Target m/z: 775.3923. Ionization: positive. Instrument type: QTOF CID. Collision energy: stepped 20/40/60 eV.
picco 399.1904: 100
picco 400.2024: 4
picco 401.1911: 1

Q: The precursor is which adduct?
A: [2M+Na]+
Q: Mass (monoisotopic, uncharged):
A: 376.2012
Q: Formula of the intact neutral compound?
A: C21H24N6O
Q: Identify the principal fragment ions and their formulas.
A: 399.1904 C21H24N6NaO+
